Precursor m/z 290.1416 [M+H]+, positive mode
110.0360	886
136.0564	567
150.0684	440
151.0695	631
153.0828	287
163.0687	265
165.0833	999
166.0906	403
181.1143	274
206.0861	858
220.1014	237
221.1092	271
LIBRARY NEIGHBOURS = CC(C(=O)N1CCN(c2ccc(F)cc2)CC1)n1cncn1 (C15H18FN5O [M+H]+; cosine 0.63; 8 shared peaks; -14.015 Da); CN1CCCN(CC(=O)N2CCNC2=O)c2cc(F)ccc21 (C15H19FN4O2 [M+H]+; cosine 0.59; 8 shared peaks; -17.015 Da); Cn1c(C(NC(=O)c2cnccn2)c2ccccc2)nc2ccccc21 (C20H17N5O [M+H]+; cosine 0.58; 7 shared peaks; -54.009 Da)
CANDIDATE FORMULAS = C14H16FN5O (+1.5 ppm), C14H24FNS2 (+3.1 ppm), C14H19N5S (-6.2 ppm), C8H18F3N5O3 (-6.4 ppm), C10H22ClF2N3O2 (-8.8 ppm); 21 CHNOPSFCl formulas within 10 ppm
FORMULA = C14H16FN5O
FRAGMENTS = 206.0861 C9H9FN5+; 165.0833 C9H10FN2+; 150.0684 C7H8N3O+; 136.0564 C8H7FN+; 110.0360 C4H4N3O+
GROUPS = amide; aniline nitrogen; benzene ring; aryl fluoride
SMILES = CN1CCCN(C(=O)Cn2cncn2)c2ccc(F)cc21
NAME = 1-(7-fluoro-5-methyl-2,3,4,5-tetrahydro-1H-1,5-benzodiazepin-1-yl)-2-(1H-1,2,4-triazol-1-yl)ethan-1-one
INSTRUMENT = Bruker timsTOF Pro 2
COLLISION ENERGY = 40 eV
CCS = 168.8
